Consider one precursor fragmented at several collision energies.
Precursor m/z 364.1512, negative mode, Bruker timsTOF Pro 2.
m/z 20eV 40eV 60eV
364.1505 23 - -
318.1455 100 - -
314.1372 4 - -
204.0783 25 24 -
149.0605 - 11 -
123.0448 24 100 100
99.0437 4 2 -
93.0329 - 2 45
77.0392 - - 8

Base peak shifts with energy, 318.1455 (C16H20N3O4-) first, then 123.0448 (C7H7O2-) at the top of the ramp.
ADDUCT: [M+HCOO]-
FORMULA: C16H21N3O4
SMILES: C1OCCCC1(O)Cn1cc(COc2cccc(CO)c2)nn1
